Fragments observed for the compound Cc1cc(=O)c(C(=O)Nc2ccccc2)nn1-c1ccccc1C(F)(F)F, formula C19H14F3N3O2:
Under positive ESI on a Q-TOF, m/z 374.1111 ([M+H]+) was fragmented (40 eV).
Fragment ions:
mz,intensity,formula
356.101,29,C19H13F3N3O+
281.055,3,C13H8F3N2O2+
253.059,100,C12H8F3N2O+
205.058,6,C11H7F2N2+
129.046,9,
77.040,2,
Ion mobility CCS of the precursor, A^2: 180.5
